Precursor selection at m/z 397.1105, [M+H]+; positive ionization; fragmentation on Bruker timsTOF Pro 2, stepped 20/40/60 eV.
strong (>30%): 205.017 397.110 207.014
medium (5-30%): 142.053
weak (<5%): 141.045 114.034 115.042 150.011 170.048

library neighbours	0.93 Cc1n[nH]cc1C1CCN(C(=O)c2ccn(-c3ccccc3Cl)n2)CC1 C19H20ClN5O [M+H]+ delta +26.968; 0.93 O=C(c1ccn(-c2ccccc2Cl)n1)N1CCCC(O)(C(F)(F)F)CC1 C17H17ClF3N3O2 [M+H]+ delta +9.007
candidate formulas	C17H21ClN4O3S (+2.4 ppm), C12H21ClF4N4O2S (+5.6 ppm), C18H22ClN2O4P (+6.7 ppm); 198 CHNOPSFCl formulas within 10 ppm
formula	C17H21ClN4O3S
smiles	CS(=O)(=O)NCC1CCN(C(=O)c2ccn(-c3ccccc3Cl)n2)CC1
